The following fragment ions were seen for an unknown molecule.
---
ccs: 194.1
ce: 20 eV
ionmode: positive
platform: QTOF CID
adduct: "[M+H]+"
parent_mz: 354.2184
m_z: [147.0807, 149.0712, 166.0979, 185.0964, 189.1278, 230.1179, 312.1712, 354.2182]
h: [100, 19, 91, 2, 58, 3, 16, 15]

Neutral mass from [M+H]+: 354.2184 - 1.0073 = 353.2111 Da.
Only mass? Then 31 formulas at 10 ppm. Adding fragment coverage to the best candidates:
C18H28FN3O3 -1.0 ppm, 93%
C21H27N3O2 +2.3 ppm, 100%
C14H24FN9O +6.6 ppm, 93%
C18H31N3O2S -7.3 ppm, 93%
C21H27N3O2 accounts for the largest share of fragment intensity and is selected (+2.3 ppm, RDBE 10).
Assigned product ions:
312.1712 C18H22N3O2+, loss of propene (C3H6)
230.1179 C14H16NO2+, loss of C7H12N2
189.1278 C13H17O+, loss of C8H11N3O
166.0979 C8H12N3O+, loss of C13H16O
149.0712 C8H9N2O+, loss of C13H19NO
147.0807 C10H11O+, loss of C11H17N3O
Q: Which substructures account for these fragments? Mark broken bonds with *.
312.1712 *Oc1ccc2c(c1)C(NC(=O)C1CC1c1cnn(C)c1)CCC2
230.1179 *C(=O)NC1CCCc2ccc(OC(C)C)cc21
189.1278 *C1CCCc2ccc(OC(C)C)cc21
166.0979 *NC(=O)C1CC1c1cnn(C)c1
What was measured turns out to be CC(C)Oc1ccc2c(c1)C(NC(=O)C1CC1c1cnn(C)c1)CCC2, i.e. C21H27N3O2.
Caveat: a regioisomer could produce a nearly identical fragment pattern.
